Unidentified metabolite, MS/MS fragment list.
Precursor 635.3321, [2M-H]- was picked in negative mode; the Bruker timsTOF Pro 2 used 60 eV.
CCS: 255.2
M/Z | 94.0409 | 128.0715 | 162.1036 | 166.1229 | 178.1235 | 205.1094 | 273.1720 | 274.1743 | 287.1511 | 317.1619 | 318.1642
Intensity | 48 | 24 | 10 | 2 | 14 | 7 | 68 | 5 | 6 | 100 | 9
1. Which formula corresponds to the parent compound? C16H22N4O3
2. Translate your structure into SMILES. C1N(C(=O)C2CCN(c3cnccn3)CC2)CCC1(C)C(=O)O
